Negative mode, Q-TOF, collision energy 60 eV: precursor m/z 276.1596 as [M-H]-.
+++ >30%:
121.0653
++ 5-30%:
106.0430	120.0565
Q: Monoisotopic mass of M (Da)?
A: 277.1678
Q: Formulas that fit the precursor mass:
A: C11H24ClN5O (-0.2 ppm), C16H23NO3 (-3.3 ppm), C9H23N7OS (-5.8 ppm), C17H21F2N (+9.6 ppm); 11 CHNOPSFCl formulas within 10 ppm
Q: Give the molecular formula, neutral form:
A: C16H23NO3
Q: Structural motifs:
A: carboxylic acid, tertiary amine, benzene ring, piperidine
Q: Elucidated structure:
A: c1(C)ccc(C)cc1OCCN1CCCC(C(=O)O)C1
